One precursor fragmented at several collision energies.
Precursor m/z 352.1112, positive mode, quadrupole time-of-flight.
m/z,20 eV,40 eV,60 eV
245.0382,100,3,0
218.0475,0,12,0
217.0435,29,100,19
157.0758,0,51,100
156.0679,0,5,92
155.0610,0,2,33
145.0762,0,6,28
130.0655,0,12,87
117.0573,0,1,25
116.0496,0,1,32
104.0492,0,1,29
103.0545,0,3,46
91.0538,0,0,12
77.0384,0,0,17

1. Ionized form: [M+H]+
2. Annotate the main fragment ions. 245.0382 C12H9N2O2S+; 217.0435 C11H9N2OS+; 155.0610 C10H7N2+; 145.0762 C9H9N2+; 130.0655 C9H8N+; 117.0573 C8H7N+; 116.0496 C8H6N+; 104.0492 C7H6N+
3. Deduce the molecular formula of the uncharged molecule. C19H17N3O2S
4. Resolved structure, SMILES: Cc1cccc(NC(=O)CSc2nccn(-c3ccccc3)c2=O)c1
